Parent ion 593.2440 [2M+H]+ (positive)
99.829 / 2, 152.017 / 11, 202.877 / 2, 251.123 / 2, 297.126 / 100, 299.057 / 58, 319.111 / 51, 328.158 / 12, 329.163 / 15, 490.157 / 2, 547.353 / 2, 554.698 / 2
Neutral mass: 296.1195. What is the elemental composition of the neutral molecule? C14H20N2O3S. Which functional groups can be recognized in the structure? ester; amide; thiazole. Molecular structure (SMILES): O(CC)C(=O)C(C)(C)N(C)C(=O)c1scnc1C1CC1. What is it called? ethyl 2-[1-(4-cyclopropyl-1,3-thiazol-5-yl)-N-methylformamido]-2-methylpropanoate. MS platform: Bruker timsTOF Pro 2. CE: stepped 20/40/60 eV. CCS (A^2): 232.5.
